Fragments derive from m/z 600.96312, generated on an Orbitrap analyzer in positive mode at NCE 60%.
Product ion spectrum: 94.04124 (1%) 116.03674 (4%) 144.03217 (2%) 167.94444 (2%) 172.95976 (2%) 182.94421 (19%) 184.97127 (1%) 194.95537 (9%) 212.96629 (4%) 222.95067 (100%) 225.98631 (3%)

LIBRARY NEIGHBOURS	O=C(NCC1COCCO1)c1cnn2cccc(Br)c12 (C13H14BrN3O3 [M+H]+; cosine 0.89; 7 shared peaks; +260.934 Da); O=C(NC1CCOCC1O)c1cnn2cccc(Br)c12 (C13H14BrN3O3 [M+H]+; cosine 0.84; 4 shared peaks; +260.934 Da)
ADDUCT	[M+H]+
FORMULA	C25H19Br2ClN4O2
FRAGMENTS	222.95067 C8H4BrN2O+, 194.95537 C7H4BrN2+, 182.94421 C7H4BrO+
SMILES	c1cc(C2CN(C(=O)c3cnn4cc(Br)ccc34)CCN2C(=O)c2ccc(Br)cc2)ccc1Cl
NAME	eIF4A3-IN-2
